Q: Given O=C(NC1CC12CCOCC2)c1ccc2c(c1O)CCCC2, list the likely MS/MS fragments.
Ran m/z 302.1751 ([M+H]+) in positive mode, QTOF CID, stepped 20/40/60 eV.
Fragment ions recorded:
91.055	78 C7H7+
107.050	41 C7H7O+
111.081	23 C7H11O+
119.086	29 C9H11+
128.108	57 C7H14NO+
132.057	31 C9H8O+
175.076	999 C11H11O2+
302.176	83 C18H24NO3+
Ion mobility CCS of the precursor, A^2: 171.8
